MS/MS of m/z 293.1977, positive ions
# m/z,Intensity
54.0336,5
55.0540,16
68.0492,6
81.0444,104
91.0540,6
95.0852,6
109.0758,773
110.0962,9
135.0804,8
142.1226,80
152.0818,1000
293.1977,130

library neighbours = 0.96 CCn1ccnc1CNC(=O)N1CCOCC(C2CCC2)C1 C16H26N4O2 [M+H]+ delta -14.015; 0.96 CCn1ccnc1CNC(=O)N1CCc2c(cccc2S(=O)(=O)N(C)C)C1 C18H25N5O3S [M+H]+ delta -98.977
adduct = [M+H]+
formula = C15H24N4O2
precursor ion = C15H25N4O2+
groups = urea, pyrrolidine, imidazole
smiles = C1N(C(=O)NCc2nccn2CC)C2COCC2C1(C)C
name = rac-(3aR,6aS)-N-[(1-ethyl-1H-imidazol-2-yl)methyl]-3,3-dimethyl-hexahydro-1H-furo[3,4-b]pyrrole-1-carboxamide
instrument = Orbitrap ID-X
collision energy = NCE 20/30/60 merged
